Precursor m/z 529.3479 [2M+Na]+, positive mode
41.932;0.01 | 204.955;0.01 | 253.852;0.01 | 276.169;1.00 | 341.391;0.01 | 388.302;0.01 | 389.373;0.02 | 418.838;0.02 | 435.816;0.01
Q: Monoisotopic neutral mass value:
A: 253.1790
Q: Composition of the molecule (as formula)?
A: C13H23N3O2
Q: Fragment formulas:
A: 276.169 C13H23N3NaO2+
Q: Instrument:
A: Bruker timsTOF Pro 2
Q: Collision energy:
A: stepped 20/40/60 eV
Q: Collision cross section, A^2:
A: 293.9
